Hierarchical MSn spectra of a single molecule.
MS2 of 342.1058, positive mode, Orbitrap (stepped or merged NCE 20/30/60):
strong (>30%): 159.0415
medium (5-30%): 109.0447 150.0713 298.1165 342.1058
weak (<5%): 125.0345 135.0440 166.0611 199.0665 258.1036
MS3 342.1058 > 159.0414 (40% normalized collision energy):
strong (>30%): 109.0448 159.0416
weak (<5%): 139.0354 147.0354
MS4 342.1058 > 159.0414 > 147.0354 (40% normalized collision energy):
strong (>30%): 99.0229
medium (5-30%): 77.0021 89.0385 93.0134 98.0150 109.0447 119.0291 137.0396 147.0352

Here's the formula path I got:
C15H15F3N3O3+ -(C7H9N3O3)-> C8H6F3+
- Anyone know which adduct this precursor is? [M+H]+
- Best-fit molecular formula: C15H14F3N3O3
- Predicted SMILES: c1(C(F)(F)F)ccccc1CN(C)C(=O)Cn1cc(C(=O)O)cn1
